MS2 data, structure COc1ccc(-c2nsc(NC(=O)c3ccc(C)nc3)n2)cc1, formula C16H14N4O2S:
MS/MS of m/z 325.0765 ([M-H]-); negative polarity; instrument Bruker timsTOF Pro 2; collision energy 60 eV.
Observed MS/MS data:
160.0519 | 100; 92.0512 | 38 C6H6N-; 117.0465 | 11 C7H5N2-
